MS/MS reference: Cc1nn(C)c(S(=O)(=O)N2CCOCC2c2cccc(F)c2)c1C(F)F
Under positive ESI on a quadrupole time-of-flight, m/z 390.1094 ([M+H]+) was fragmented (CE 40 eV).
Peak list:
msms = {146.0660: 0.22, 147.0736: 0.72, 148.0882: 0.28, 159.0739: 0.31, 205.0453: 0.21, 209.0203: 0.31, 232.0557: 1.00, 252.0623: 0.63}
